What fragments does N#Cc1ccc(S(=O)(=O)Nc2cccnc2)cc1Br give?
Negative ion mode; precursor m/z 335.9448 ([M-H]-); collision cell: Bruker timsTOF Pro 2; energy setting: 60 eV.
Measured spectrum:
78.9183 (100, Br-), 91.0285 (9, C5H3N2-), 92.0363 (2, C5H4N2-), 93.0450 (34, C5H5N2-), 116.0142 (2), 190.0398 (3)
CCS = 247.9
